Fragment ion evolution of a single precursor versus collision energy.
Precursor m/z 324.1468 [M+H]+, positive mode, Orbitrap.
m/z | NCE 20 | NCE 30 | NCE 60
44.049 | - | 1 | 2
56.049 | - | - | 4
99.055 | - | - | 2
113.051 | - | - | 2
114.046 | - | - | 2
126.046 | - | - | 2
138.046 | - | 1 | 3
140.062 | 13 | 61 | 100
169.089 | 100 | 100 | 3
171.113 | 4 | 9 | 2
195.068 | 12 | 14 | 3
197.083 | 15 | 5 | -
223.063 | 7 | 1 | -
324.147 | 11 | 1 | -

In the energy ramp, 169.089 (C7H10FN4+) starts as the base peak and 140.062 (C6H7FN3+) ends as it.
Key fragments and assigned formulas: 197.083 C8H10FN4O+; 195.068 C8H8FN4O+; 169.089 C7H10FN4+; 140.062 C6H7FN3+. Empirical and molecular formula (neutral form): C14H18FN5O3. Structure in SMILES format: O=C(NC1CCOCC1)N1CCN(c2ncc(F)cn2)C(=O)C1.
